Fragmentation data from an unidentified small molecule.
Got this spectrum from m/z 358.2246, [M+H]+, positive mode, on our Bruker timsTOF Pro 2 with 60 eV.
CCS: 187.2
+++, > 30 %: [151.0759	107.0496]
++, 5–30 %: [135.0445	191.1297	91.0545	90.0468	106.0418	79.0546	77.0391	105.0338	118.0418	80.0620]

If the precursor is [M+H]+, then M = 358.2246 - 1.0073 = 357.2173 Da.
Of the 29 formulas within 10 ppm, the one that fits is C19H27N5O2 (+2.4 ppm, RDBE 9).
Fragment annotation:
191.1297 C10H15N4+, loss of C9H13NO2
151.0759 C9H11O2+, loss of C10H17N5
135.0445 C8H7O2+, loss of C11H21N5
107.0496 C7H7O+, loss of C12H21N5O; hydroxybenzyl
106.0418 C5H4N3+, loss of C14H24N2O2
91.0545 C7H7+, loss of C12H21N5O2; benzyl/tropylium
90.0468 C7H6+, loss of C12H22N5O2
79.0546 C6H7+, loss of C13H21N5O2
77.0391 C6H5+, loss of C13H23N5O2; phenyl
Taken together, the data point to O(C)c1cc(CNCC2CCCN2c2cc(NC)ncn2)ccc1OC (C19H27N5O2).
